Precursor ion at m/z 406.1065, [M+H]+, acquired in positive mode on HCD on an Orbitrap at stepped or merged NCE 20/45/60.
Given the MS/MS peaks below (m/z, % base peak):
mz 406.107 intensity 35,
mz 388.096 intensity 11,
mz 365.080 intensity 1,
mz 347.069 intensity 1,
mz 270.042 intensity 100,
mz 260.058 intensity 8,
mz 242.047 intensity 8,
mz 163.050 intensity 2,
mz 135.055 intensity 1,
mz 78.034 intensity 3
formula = C21H16ClN5O2
name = 4-{2-[(4-CHLOROPHENYL)AMINO]-1H-1,3-BENZODIAZOLE-5-CARBONYL}-N-METHYLPYRIDINE-2-CARBOXAMIDE
smiles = CNC(=O)c1cc(C(=O)c2ccc3nc(Nc4ccc(Cl)cc4)[nH]c3c2)ccn1
